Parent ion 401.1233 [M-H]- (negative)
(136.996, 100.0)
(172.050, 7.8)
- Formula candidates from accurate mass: C20H17F3N4O2 (+0.5 ppm), C10H23F5N6OS2 (+2.7 ppm), C15H28Cl2N2O6 (-4.6 ppm), C19H27FO4S2 (-7.2 ppm), C25H19FO4 (+9.5 ppm); 170 CHNOPSFCl formulas within 10 ppm
- What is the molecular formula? C20H17F3N4O2
- What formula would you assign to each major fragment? 172.050 C9H6N3O-, 136.996 C3F3N2O-
- Translate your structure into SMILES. c1(C(=O)NCC2(c3ccccn3)CCC2)cccc(-c2noc(C(F)(F)F)n2)c1
- Instrument: Bruker timsTOF Pro 2
- CE: 40 eV
- CCS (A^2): 207.1
